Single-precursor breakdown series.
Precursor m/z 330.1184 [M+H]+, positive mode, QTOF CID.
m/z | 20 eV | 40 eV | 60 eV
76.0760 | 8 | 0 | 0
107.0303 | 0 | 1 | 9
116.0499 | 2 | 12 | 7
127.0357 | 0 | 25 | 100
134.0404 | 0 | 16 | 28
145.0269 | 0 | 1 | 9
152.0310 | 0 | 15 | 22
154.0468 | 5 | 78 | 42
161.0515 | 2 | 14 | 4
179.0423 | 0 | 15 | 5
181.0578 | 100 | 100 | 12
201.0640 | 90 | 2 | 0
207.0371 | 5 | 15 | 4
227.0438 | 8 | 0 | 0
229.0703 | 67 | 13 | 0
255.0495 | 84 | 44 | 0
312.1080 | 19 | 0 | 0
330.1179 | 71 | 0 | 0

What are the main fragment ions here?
312.1080 C13H13F3N5O+; 255.0495 C10H6F3N4O+; 229.0703 C9H8F3N4+; 127.0357 C7H5F2+
Formula:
C13H14F3N5O2
Can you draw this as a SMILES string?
C(=O)(NCC(C)O)Nc1cn(-c2ccccc2C(F)(F)F)nn1
